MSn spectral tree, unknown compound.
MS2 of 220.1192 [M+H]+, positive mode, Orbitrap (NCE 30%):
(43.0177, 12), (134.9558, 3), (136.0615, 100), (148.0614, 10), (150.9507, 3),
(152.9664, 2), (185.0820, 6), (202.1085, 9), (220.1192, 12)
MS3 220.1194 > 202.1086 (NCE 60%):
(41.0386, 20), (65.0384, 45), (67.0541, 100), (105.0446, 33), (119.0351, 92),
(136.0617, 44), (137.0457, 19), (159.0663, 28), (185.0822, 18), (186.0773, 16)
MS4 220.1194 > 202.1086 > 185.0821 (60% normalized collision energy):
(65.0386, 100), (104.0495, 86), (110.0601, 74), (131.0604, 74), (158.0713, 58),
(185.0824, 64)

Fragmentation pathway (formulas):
C10H14N5O+ -(H2O)-> C10H12N5+ -(H3N)-> C10H9N4+
1. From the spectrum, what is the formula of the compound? C10H13N5O
2. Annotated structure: CC(=CCNc1ncnc2nc[nH]c12)CO
3. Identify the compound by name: trans-Zeatin
4. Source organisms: Zea mays, Solanum lycopersicum and others
